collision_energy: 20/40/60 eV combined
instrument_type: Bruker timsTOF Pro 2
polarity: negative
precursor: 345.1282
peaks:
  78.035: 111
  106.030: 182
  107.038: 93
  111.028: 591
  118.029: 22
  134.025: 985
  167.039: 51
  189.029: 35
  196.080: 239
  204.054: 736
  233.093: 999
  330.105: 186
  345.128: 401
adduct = [M-H]-
neutral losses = CH3 (a methyl radical) to 330.105
formula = C18H22N2O3S
smiles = CCc1ccc(C(=O)N(CC)CC(=O)Nc2ccc(OC)cc2)s1
name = 2-[N-ethyl-1-(5-ethylthiophen-2-yl)formamido]-N-(4-methoxyphenyl)acetamide
